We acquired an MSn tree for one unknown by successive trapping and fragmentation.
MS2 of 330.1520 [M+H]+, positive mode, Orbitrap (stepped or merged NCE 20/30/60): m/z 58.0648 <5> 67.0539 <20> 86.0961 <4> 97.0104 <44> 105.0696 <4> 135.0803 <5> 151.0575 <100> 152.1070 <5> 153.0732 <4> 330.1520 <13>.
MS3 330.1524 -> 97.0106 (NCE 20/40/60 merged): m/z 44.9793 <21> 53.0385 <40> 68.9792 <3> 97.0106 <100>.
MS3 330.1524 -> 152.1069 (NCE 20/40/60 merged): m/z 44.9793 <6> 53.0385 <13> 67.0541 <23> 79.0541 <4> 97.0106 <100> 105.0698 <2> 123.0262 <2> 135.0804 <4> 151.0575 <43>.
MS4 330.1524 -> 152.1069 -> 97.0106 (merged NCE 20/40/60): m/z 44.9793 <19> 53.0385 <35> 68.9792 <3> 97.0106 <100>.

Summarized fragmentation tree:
C19H24NO2S+ -(C14H19NO2)-> C5H5S+
C19H24NO2S+ -(C10H10OS)-> C9H14NO+
Neutral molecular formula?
C19H23NO2S
Inferred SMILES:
COc1cccc(CCNC(=O)C2(c3cccs3)CCCC2)c1
